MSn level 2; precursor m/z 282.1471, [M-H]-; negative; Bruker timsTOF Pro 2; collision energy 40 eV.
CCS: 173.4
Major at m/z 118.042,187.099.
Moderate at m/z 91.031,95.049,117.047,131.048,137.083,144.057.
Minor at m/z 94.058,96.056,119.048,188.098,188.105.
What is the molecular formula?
C14H17N7
Structural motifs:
tertiary amine; aniline nitrogen; nitrile; pyridine; piperazine
Compound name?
6-{4-[(5-methyl-1H-1,2,4-triazol-3-yl)methyl]piperazin-1-yl}pyridine-3-carbonitrile
What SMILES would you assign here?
Cc1nc(CN2CCN(c3ccc(C#N)cn3)CC2)n[nH]1
